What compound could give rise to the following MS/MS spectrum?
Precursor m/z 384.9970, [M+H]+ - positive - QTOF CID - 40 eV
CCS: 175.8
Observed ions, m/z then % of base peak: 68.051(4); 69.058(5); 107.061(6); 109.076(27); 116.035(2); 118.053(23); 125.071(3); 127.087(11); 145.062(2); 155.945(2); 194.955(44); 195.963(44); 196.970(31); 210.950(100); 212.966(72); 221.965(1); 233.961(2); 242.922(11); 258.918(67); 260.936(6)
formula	C13H13BrN4O3S
smiles	N#CCC1(O)CCN(S(=O)(=O)c2c[nH]c3ncc(Br)cc23)C1
name	2-[1-({5-bromo-1H-pyrrolo[2,3-b]pyridin-3-yl}sulfonyl)-3-hydroxypyrrolidin-3-yl]acetonitrile
